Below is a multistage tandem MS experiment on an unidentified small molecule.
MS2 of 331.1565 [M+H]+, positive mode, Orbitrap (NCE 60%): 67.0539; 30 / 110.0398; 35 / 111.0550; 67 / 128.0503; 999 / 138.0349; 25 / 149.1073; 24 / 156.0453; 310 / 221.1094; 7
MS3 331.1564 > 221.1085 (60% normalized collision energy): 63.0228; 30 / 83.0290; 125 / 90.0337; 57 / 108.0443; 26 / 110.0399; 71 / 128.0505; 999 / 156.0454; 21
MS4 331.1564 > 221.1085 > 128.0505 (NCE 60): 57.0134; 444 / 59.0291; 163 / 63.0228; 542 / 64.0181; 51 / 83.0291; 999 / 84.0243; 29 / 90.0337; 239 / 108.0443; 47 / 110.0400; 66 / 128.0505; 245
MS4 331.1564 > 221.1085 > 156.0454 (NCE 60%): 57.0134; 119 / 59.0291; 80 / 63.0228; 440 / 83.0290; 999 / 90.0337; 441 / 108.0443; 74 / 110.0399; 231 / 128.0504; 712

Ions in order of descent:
C17H20FN4O2+ -(C5H6N2O)-> C12H14FN2O+ -(C2H8FN)-> C10H6NO+
1. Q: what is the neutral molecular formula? C17H19FN4O2
2. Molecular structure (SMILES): Cc1ccc(OCC2CCN(C(=O)c3cc(C)c(F)cn3)C2)nn1
